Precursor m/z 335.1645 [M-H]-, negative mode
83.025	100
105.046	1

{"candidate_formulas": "C10H24F4N6S (-0.5 ppm), C15H21FN6O2 (+2.3 ppm), C12H25ClF4N4 (+4.1 ppm), C16H30FO2PS (+8.8 ppm); 42 CHNOPSFCl formulas within 10 ppm", "formula": "C15H21FN6O2", "smiles": "CCc1cc(C(=O)NCC2CC(F)CN2Cc2noc(C)n2)[nH]n1", "instrument": "Bruker timsTOF Pro 2", "collision_energy": "60 eV", "ccs": "178.3"}
